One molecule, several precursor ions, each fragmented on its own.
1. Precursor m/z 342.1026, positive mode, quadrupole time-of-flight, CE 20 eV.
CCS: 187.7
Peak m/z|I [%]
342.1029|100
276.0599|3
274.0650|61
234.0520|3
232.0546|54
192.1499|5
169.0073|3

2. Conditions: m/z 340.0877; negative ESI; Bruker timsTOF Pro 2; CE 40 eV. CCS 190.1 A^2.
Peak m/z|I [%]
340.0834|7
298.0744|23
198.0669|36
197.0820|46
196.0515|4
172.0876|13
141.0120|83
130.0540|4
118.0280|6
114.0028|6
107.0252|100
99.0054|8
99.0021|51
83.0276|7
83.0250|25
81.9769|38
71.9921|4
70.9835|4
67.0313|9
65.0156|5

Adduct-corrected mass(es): 341.0953 from 342.1026 as [M+H]+, 341.0950 from 340.0877 as [M-H]-.
{"formula": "C16H15N5O2S", "fragments": "from the [M-H]- precursor, 298.0744 C14H12N5OS-; 198.0669 C11H8N3O-; 141.0120 C5H5N2OS-; 99.0021 C3H3N2S-; 81.9769 C3NS-", "smiles": "CC(=O)Nc1nc(C(=O)Nc2cccc(Cn3ccnc3)c2)cs1"}
